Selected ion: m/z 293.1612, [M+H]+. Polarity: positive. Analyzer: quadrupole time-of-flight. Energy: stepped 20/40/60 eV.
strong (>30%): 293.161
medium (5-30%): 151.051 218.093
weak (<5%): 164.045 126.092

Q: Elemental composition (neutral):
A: C14H20N4O3
Q: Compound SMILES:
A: CN1CCOC2CN(C(=O)c3cc4n(n3)CCCO4)CC21
Q: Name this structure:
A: (4aS,7aR)-4-methyl-6-{5H,6H,7H-pyrazolo[3,2-b][1,3]oxazine-2-carbonyl}-octahydropyrrolo[3,4-b][1,4]oxazine
